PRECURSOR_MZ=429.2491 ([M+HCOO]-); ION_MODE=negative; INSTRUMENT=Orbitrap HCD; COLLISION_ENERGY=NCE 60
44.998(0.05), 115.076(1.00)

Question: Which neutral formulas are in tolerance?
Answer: C19H38F2O3S (-0.2 ppm), C21H36O6 (-0.8 ppm), C19H36ClF3N2 (-2.6 ppm); 20 CHNOPSFCl formulas within 5 ppm
Question: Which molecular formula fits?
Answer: C21H36O6
Question: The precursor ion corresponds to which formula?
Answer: C22H37O8-
Question: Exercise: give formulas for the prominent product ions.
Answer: 115.076 C6H11O2-; 44.998 CHO2-
Question: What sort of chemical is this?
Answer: Lipids and lipid-like molecules > Fatty Acyls > Fatty acid esters
Question: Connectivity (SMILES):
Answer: CCCCCC(=O)OC1C=C(CO)C(O)(CO)C2(C)C(O)CCC(C)(C)C12
Question: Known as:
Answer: Nanangenine G
